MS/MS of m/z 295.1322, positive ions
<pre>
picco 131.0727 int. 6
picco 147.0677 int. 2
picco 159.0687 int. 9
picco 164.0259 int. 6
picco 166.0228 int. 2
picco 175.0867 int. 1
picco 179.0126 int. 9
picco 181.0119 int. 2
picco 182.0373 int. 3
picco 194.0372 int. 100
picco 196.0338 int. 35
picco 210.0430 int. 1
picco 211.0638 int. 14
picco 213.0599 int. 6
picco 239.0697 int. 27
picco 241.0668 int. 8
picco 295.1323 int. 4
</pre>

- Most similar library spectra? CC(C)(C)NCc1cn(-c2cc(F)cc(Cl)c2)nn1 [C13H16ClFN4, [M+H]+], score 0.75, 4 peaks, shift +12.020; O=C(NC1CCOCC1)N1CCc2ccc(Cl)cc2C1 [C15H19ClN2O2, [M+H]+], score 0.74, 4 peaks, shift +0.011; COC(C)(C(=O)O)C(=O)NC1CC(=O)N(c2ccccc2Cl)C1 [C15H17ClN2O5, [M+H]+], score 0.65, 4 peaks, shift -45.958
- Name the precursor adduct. [M+H]+
- Based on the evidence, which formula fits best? C14H19ClN4O
- Molecular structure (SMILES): c1(Cl)ccc(OC)cc1-n1cc(CNC(C)(C)C)nn1
- Instrument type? Bruker timsTOF Pro 2
- Collision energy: 20 eV
- Collision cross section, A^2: 174.9
